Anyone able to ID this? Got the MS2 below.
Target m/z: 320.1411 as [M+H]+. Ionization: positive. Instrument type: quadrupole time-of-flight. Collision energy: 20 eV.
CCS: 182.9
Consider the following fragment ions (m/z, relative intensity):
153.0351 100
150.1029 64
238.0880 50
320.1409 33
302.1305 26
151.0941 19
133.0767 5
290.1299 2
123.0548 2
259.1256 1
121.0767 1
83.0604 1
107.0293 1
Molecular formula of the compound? C16H18FN3O3. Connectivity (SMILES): Cn1cc(C2OCCC2NC(=O)c2ccc(CO)c(F)c2)cn1.
